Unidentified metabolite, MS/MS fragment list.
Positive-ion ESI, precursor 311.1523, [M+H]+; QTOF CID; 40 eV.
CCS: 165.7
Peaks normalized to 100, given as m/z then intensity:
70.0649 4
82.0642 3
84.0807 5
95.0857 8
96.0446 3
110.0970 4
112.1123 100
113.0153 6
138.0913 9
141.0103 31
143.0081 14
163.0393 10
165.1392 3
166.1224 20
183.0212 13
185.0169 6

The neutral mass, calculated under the [M+H]+ assumption, is 311.1523 - 1.0073 = 310.1450 Da.
Mass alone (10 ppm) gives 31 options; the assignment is C16H23ClN2O2, error +0.7 ppm, RDBE 6.
MS2 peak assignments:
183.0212 C9H8ClO2+, loss of C7H16N2
166.1224 C10H16NO+, loss of C6H8ClNO
141.0103 C7H6ClO+, loss of C9H18N2O
138.0913 C8H12NO+, loss of C8H12ClNO
112.1123 C7H14N+, loss of C9H10ClNO2
Annotated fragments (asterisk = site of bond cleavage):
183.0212 *C(=O)CCOc1ccccc1Cl
166.1224 *CCC(=O)N1CCCC(C(*)C)C1
141.0103 *COc1ccccc1Cl
Thus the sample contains 1-[3-(1-aminoethyl)piperidin-1-yl]-3-(2-chlorophenoxy)propan-1-one (C16H23ClN2O2), drawn as CC(N)C1CCCN(C(=O)CCOc2ccccc2Cl)C1.
